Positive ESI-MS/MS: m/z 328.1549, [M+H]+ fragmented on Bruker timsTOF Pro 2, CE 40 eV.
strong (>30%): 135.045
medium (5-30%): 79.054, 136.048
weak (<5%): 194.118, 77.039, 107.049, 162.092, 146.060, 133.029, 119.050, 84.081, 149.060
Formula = C19H21NO4
Smiles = CCN(Cc1ccccc1C(=O)O)CC1COc2ccccc2O1
Name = 2-({[(2,3-dihydro-1,4-benzodioxin-2-yl)methyl](ethyl)amino}methyl)benzoic acid
